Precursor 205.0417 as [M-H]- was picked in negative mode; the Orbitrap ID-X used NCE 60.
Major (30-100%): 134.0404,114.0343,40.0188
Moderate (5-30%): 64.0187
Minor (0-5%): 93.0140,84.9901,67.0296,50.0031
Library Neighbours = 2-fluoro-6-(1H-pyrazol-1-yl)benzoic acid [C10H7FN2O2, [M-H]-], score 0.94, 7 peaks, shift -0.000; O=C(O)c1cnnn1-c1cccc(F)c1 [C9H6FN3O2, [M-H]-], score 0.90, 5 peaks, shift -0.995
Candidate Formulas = C10H7FN2O2 (-0.9 ppm), C5H8ClFN6 (+3.3 ppm), C11H11O2P (-3.3 ppm), C12H11ClO (-4.2 ppm), C13H6N2O (+4.7 ppm); 6 CHNOPSFCl formulas within 5 ppm
Formula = C10H7FN2O2
Precursor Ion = C10H6FN2O2-
Fragments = 93.0140 C6H2F-; 50.0031 C3N-
Groups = carboxylic acid, benzene ring, pyrazole, aryl fluoride
Smiles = O=C(O)c1cc(F)ccc1-n1cccn1
Name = 5-FLUORO-2-(1H-PYRAZOL-1-YL)BENZOIC ACID
